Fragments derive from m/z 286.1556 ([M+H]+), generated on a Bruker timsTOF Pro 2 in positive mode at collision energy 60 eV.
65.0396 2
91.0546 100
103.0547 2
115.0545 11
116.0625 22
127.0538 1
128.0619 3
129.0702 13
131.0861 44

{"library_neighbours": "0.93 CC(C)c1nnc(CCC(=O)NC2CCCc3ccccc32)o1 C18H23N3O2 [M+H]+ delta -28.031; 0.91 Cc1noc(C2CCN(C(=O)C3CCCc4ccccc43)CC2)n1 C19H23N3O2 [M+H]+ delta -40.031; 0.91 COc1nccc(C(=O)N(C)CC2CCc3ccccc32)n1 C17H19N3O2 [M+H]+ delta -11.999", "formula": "C16H19N3O2", "precursor_ion": "C16H20N3O2+", "diagnostic_ions": "91.0546 = benzyl/tropylium", "groups": "amide; benzene ring", "smiles": "Cc1noc(C(C)NC(=O)C2CCCc3ccccc32)n1"}
